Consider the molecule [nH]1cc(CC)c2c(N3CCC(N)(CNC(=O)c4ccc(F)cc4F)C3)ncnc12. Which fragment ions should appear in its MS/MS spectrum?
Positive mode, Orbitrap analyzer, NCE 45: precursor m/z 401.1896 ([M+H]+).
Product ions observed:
82.0652 2
141.0148 8
163.0981 6
175.0982 8
215.1297 3
227.1295 100
